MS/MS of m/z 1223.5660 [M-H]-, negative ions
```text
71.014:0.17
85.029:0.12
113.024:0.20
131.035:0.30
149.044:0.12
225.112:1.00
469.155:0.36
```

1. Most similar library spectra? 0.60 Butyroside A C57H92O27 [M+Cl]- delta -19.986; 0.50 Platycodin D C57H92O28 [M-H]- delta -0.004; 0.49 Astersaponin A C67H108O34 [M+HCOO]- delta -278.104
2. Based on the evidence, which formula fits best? C57H92O28
3. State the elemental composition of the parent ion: C57H91O28-
4. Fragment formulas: 469.155 C18H29O14-, 131.035 C5H7O4-, 113.024 C5H5O3-
5. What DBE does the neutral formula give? 12
6. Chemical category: Lipids and lipid-like molecules > Prenol lipids > Terpene glycosides
7. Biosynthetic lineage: Terpenoids; Triterpenoids
8. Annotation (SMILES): CC1OC(OC2C(OC(=O)C34CCC(C)(C)CC3C3=CCC5C6(C)CC(O)C(OC7OC(CO)C(O)C(O)C7O)C(C)(CO)C6C(O)CC5(C)C3(C)CC4O)OCC(O)C2O)C(O)C(O)C1OC1OCC(O)C(OC2OCC(O)(CO)C2O)C1O
9. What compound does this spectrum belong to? Butyroside B
10. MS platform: Orbitrap ID-X
11. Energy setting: stepped or merged NCE 20/30/60
